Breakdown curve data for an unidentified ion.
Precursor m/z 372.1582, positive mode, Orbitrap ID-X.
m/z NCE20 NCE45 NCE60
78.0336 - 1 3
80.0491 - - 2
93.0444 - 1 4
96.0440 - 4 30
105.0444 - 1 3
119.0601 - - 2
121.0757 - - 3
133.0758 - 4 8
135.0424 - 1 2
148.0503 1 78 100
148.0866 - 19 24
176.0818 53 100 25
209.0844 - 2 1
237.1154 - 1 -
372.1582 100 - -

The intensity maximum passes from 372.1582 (C19H23ClN5O+) at low energy to 148.0503 (C7H6N3O+) at high energy.
1. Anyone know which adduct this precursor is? [M+H]+
2. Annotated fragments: 176.0818 C9H10N3O+; 148.0866 C8H10N3+; 148.0503 C7H6N3O+
3. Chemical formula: C19H22ClN5O
4. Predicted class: Piperazines
5. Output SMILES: O=c1n(CCCN2CCN(c3cccc(Cl)c3)CC2)nc2ccccn12
6. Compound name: trazodone
